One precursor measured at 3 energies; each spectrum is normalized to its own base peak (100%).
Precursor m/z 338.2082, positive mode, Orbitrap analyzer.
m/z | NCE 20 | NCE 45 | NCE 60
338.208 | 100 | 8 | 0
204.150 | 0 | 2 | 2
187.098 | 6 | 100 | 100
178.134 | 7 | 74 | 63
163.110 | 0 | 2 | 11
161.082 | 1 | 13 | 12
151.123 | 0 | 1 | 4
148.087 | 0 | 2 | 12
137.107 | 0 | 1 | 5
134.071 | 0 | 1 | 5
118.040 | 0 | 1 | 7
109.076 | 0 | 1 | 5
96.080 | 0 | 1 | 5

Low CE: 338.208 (C18H24N7+) most intense. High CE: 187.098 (C10H11N4+) most intense.
Question: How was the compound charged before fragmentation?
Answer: [M+H]+
Question: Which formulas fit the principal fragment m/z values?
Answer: 187.098 C10H11N4+; 178.134 C10H16N3+; 163.110 C9H13N3+; 161.082 C8H9N4+; 148.087 C8H10N3+
Question: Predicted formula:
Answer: C18H23N7
Question: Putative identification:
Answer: 5-ethyl-2,4-dimethyl-6-(4-{pyrazolo[1,5-a]pyrimidin-5-yl}piperazin-1-yl)pyrimidine
Question: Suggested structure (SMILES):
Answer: CCc1c(C)nc(C)nc1N1CCN(c2ccn3nccc3n2)CC1
